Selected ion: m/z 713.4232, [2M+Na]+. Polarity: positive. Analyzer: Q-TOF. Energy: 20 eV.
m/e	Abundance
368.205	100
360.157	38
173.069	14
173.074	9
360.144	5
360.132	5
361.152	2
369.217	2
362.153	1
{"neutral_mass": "345.2165", "formula": "C18H27N5O2", "smiles": "CCn1cc(C2OCCCC2NCc2ccc(C(=O)N(C)C)[nH]2)cn1"}
